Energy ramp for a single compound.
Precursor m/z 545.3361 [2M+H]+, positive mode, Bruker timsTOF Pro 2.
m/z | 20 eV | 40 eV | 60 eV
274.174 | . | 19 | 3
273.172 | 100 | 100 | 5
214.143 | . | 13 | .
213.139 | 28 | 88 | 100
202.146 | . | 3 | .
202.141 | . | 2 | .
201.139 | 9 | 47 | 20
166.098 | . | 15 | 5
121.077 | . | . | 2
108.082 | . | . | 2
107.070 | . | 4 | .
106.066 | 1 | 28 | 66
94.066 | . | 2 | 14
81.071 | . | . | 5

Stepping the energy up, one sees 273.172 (C15H21N4O+) lose its lead to 213.139 (C14H17N2+).
Q: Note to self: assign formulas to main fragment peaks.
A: 273.172 C15H21N4O+; 213.139 C14H17N2+; 201.139 C13H17N2+; 166.098 C8H12N3O+; 106.066 C7H8N+; 94.066 C6H8N+
Q: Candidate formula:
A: C15H20N4O
Q: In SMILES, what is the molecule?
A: N#CC1CCCC(Nc2ccc(CNC(N)=O)cc2)C1
Q: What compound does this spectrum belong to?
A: ({4-[(3-cyanocyclohexyl)amino]phenyl}methyl)urea
